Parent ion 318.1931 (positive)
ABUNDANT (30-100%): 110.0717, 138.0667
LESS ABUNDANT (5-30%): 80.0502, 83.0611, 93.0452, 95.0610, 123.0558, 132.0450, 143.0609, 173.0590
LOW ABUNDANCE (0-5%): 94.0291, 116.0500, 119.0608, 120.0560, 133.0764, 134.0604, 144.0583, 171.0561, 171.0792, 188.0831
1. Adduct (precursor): [M+H]+
2. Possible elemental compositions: C11H26F3N5S (-0.9 ppm), C13H24FN5O3 (-1.6 ppm), C16H23N5O2 (+2.0 ppm), C14H28N3O3P (-3.2 ppm), C10H25F2N5O4 (-5.2 ppm); 15 CHNOPSFCl formulas within 10 ppm
3. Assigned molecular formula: C16H23N5O2
4. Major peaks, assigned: 143.0609 C9H7N2+; 138.0667 C6H8N3O+; 123.0558 C6H7N2O+; 110.0717 C5H8N3+; 95.0610 C5H7N2+; 93.0452 C5H5N2+; 83.0611 C4H7N2+; 80.0502 C5H6N+
5. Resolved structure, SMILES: COC1CCN(Cc2cn(C)nc2C(=O)NCc2ccc[nH]2)C1
6. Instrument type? Bruker timsTOF Pro 2
7. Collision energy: 60 eV
8. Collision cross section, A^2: 177.3
